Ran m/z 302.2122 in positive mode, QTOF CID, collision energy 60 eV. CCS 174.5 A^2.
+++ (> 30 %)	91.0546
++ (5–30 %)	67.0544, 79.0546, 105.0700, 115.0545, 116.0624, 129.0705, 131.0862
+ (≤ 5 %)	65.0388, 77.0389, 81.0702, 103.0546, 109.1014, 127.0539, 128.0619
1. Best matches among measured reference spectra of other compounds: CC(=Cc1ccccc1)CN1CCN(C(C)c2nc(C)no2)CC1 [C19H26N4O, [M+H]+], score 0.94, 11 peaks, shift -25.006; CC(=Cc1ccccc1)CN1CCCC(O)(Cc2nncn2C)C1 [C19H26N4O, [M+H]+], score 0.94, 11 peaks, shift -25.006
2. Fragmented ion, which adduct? [M+H]+
3. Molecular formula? C19H27NO2
4. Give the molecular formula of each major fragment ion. 131.0862 C10H11+, 129.0705 C10H9+, 116.0624 C9H8+, 115.0545 C9H7+, 105.0700 C8H9+, 91.0546 C7H7+, 79.0546 C6H7+, 67.0544 C5H7+
5. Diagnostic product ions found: 77.0389 = phenyl
6. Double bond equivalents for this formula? 7
7. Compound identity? N-{[(1S,3R)-3-(hydroxymethyl)cyclohexyl]methyl}-1-(2-methylphenyl)cyclopropane-1-carboxamide
8. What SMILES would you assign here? c1(C2(C(=O)NCC3CCCC(CO)C3)CC2)ccccc1C
